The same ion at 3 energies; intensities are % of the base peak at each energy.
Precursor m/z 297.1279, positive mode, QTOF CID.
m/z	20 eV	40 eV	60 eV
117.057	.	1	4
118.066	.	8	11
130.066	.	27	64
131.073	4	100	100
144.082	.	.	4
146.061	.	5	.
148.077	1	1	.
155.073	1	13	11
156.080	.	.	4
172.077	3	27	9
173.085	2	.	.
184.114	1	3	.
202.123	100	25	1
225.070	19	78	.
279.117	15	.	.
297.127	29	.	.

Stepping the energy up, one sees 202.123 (C13H16NO+) lose its lead to 131.073 (C9H9N+).
Question: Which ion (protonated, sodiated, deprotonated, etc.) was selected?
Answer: [M+H]+
Question: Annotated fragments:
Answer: 279.117 C14H19N2O2S+, 225.070 C10H13N2O2S+, 202.123 C13H16NO+, 172.077 C11H10NO+, 131.073 C9H9N+, 130.066 C9H8N+, 118.066 C8H8N+
Question: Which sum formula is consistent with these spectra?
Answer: C14H20N2O3S
Question: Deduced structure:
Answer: CNS(=O)(=O)c1ccc2c(c1)N(CC1CCOC1)CC2
